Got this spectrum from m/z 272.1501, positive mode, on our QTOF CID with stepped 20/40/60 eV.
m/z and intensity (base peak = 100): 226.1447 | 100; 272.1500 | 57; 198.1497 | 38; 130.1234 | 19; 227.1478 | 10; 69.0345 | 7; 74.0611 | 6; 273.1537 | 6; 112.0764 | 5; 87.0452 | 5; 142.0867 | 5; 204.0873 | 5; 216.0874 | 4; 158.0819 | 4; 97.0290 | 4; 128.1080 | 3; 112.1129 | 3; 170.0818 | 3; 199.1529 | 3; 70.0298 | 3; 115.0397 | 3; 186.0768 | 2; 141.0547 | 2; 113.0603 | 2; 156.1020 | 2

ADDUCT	[M+H]+
FORMULA	C13H21NO5
GROUPS	carboxylic acid, amide, morpholine
SMILES	CC(C)C1CN(C(=O)C2CCC(C(=O)O)O2)CCO1
